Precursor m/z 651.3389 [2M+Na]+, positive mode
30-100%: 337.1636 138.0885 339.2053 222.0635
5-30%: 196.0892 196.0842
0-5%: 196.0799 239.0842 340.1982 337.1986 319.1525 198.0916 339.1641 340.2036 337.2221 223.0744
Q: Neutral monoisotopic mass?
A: 314.1743
Q: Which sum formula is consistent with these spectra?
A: C17H22N4O2
Q: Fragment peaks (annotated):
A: 337.1636 C17H22N4NaO2+, 222.0635 C11H9N3NaO+, 196.0842 C10H11N3Na+, 138.0885 C6H13NNaO+
Q: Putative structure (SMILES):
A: Cc1cn(-c2ccccc2)nc1NC(=O)NC(CCO)C1CC1
Q: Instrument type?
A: Bruker timsTOF Pro 2
Q: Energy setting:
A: 60 eV
Q: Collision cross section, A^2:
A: 270.8
